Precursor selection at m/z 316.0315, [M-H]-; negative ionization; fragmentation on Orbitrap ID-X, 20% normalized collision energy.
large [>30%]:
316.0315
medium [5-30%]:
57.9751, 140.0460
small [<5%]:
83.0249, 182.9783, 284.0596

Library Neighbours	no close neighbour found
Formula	C15H12ClN3OS
Groups	methoxy; benzene ring; aryl chloride
Smiles	COc1ccccc1-c1n[nH]c(=S)n1-c1ccc(Cl)cc1
